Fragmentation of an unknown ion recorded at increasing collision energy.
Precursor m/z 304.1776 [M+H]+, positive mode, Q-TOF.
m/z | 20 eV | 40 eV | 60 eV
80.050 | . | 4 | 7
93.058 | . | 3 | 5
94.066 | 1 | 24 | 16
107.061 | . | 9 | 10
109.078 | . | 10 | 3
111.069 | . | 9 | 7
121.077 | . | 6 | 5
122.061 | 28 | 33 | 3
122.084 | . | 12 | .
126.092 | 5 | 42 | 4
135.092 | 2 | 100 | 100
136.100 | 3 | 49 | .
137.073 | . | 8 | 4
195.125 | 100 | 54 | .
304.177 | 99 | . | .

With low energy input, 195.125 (C9H15N4O+) is the prominent product ion; with high energy input, 135.092 (C8H11N2+) is.
Which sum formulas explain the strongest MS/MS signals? 195.125 C9H15N4O+; 136.100 C8H12N2+; 135.092 C8H11N2+; 122.084 C7H10N2+; 122.061 C7H8NO+; 109.078 C6H9N2+; 94.066 C6H8N+
What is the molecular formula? C15H21N5O2
Structure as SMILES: n1(C)cc(C2CN(Cc3ncc(C4CC4)o3)CC2OC)nn1
